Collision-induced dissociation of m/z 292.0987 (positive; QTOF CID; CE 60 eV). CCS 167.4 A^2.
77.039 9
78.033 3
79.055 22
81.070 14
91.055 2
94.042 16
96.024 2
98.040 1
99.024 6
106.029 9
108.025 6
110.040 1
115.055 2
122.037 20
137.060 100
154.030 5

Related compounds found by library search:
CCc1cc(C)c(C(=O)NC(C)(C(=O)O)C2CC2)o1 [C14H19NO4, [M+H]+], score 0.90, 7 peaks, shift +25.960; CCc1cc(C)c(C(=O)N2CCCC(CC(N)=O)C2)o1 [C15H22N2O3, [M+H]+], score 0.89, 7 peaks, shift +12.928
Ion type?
[M+H]+
Candidate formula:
C15H14FNO4
Fragment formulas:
137.060 C8H9O2+; 122.037 C7H6O2+; 81.070 C6H9+; 79.055 C6H7+; 77.039 C6H5+
Which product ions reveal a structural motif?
77.039 = phenyl
DBE:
9
Annotated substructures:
carboxylic acid; amide; benzene ring; furan; aryl fluoride
Can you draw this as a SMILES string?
CCc1cc(C)c(C(=O)Nc2cc(C(=O)O)ccc2F)o1
